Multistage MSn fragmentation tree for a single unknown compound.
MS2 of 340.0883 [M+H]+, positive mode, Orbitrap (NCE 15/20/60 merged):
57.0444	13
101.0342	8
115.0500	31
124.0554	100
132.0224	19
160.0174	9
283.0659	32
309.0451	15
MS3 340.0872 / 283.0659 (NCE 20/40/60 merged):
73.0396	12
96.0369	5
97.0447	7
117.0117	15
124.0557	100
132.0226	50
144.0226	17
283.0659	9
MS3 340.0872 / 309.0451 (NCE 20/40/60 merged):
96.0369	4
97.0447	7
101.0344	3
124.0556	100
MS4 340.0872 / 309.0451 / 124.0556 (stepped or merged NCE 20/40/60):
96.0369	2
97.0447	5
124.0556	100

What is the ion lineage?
C13H15FN5O3S+, minus C2H3NO gives C11H12FN4O2S+
C13H15FN5O3S+, minus CH5N gives C12H10FN4O3S+, minus C5H3N3O3S gives C7H7FN+
1. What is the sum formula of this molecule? C13H14FN5O3S
2. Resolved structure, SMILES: O=C(NC)NC(=O)CSc1nnc(CNc2ccc(F)cc2)o1
